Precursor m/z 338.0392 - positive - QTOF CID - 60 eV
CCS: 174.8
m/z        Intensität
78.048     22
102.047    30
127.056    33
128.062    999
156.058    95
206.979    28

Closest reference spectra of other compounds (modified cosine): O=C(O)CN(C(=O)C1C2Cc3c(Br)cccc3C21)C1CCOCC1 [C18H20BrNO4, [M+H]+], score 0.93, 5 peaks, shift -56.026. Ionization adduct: [M+H]+. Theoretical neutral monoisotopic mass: 337.0314. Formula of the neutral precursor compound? C15H16BrNO3. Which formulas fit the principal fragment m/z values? 156.058 C11H8O+, 128.062 C10H8+, 127.056 C10H7+. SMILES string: c1cc2c(cc1Br)C1C(C2)C1C(=O)N(C)C(C)C(=O)O.
